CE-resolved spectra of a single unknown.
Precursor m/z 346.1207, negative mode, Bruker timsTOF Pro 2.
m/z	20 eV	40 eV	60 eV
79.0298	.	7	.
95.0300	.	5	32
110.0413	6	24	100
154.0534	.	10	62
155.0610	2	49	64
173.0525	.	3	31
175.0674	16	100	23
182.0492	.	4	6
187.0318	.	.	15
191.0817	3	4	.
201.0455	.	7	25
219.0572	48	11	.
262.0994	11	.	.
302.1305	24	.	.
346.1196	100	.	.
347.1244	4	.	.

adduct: [M-H]-
fragments: 302.1305 C16H17FN3O2-; 262.0994 C13H13FN3O2-; 187.0318 C10H4FN2O-; 175.0674 C10H8FN2-; 173.0525 C10H6FN2-; 155.0610 C10H7N2-; 95.0300 C6H4F-
formula: C17H18FN3O4
smiles: c1(-n2ncc(C(=O)N3CCOC(CC(=O)O)C3)c2C)ccccc1F
